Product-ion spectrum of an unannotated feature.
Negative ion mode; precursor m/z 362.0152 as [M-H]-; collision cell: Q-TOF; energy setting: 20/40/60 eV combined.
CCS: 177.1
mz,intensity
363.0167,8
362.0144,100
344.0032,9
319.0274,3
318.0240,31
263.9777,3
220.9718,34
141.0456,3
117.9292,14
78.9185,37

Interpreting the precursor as [M-H]- gives M = 362.0152 + 1.0073, i.e. 363.0225 Da.
Elemental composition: C15H14BrN3O3, +1.7 ppm, RDBE 10.
Sub-formulas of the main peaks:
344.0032 C15H11BrN3O2-, loss of water (H2O)
318.0240 C14H13BrN3O-, loss of carbon dioxide (CO2)
263.9777 C10H7BrN3O-, loss of C5H6O2
220.9718 C9H6BrN2-, loss of C6H7NO3
141.0456 C9H5N2-, loss of C6H8BrNO3
78.9185 Br-, loss of C15H13N3O3; bromide
Bond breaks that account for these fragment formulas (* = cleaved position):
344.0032 *C(=O)C1CCN(C(=O)c2[nH]nc(-c3ccccc3)c2Br)C1
318.0240 *C1CCN(C(=O)c2[nH]nc(-c3ccccc3)c2Br)C1
263.9777 *N(*)C(=O)c1[nH]nc(-c2ccccc2)c1Br
220.9718 *c1[nH]nc(-c2ccccc2)c1Br
Correct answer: C(=O)(O)C1CCN(C(=O)c2[nH]nc(-c3ccccc3)c2Br)C1 with formula C15H14BrN3O3
